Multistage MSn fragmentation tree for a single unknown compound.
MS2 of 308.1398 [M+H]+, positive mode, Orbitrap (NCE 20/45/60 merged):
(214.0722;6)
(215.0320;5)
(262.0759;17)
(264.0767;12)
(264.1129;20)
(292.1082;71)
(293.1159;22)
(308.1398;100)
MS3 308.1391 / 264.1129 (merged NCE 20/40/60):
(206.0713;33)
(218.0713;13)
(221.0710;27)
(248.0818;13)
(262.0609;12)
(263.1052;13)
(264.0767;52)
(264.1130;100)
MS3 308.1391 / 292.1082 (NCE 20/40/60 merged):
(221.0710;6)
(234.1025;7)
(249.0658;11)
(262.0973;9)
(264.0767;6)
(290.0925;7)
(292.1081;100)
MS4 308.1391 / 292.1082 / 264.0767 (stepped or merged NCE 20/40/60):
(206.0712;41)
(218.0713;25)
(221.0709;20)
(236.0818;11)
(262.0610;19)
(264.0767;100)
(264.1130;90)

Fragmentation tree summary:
C18H18N3O2+, minus C2H4O gives C16H14N3O+
C18H18N3O2+, minus CH4 gives C17H14N3O2+, minus C2H4 gives C15H10N3O2+
1. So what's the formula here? C18H17N3O2
2. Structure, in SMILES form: COc1ccc(C2=Nc3ccccc3N3CCN=C23)cc1OC
